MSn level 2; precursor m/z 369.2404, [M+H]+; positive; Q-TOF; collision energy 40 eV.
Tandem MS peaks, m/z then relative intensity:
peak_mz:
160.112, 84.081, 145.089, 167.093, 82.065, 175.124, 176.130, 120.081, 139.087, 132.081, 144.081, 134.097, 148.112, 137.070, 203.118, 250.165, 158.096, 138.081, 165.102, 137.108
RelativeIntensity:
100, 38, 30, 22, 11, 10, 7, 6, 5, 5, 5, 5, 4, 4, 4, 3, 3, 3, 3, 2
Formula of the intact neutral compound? C20H28N6O
Annotated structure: Cc1c(C(=O)N2Cc3ccccc3N(C)CC2C)nnn1C1CCNCC1
